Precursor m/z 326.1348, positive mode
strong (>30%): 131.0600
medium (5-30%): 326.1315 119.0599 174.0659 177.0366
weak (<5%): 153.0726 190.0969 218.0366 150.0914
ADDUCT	[M+H]+
FORMULA	C15H23N3OS2
SMILES	CCc1c(C(=O)NNC(=S)NC2CCCCC2)csc1C
NAME	N-cyclohexyl-2-[(4-ethyl-5-methyl-3-thienyl)carbonyl]hydrazinecarbothioamide
INSTRUMENT	Orbitrap ID-X
COLLISION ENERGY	20% (normalized)
